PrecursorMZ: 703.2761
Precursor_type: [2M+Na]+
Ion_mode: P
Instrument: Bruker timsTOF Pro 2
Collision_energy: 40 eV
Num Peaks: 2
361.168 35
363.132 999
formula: C19H20N2O4
